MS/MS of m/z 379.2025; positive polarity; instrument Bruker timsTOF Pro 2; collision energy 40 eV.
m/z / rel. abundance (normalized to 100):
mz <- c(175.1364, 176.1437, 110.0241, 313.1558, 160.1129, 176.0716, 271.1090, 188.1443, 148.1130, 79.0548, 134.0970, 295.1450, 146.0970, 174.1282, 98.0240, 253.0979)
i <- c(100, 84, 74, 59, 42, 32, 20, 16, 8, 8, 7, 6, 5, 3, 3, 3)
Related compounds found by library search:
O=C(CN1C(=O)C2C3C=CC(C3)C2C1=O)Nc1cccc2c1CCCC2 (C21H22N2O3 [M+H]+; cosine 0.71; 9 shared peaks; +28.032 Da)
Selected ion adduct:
[M+H]+
Molecular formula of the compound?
C23H26N2O3
What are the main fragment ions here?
176.1437 C12H18N+; 175.1364 C12H17N+; 110.0241 C5H4NO2+
Top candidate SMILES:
CC(C)c1ccc2c(c1)CCCN2C(=O)CN1C(=O)C2C3C=CC(C3)C2C1=O
